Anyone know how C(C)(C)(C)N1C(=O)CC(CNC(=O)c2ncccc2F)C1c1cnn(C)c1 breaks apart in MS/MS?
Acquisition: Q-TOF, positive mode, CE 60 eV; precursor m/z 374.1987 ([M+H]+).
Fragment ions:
92.0501	16
95.0609	19
96.0249	73
104.0498	14
106.0658	24
118.0532	17
119.0605	20
121.0766	64
124.0198	49
133.0767	100
135.0924	14
161.0721	48
CCS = 185.7
